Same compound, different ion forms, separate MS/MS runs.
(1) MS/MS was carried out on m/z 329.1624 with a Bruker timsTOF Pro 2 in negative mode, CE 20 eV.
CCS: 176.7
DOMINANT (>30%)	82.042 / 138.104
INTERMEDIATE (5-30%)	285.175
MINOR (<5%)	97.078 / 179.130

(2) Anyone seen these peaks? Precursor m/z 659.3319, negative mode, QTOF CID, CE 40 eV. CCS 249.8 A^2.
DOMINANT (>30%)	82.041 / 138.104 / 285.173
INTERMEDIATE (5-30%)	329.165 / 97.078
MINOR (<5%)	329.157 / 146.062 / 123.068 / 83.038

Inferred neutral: 330.1697 from 329.1624 as [M-H]-; 330.1696 from 659.3319 as [2M-H]-
Q: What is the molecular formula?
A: C17H22N4O3
Q: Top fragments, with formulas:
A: from the [M-H]- precursor, 285.175 C16H21N4O-, 179.130 C9H15N4-, 138.104 C7H12N3-, 82.042 C3H4N3-
Q: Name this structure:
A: 4-{[1-(2-methylpropyl)-1H-1,2,4-triazol-5-yl]methyl}-2,3,4,5-tetrahydro-1,4-benzoxazepine-5-carboxylic acid
Q: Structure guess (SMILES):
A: CC(C)Cn1ncnc1CN1CCOc2ccccc2C1C(=O)O
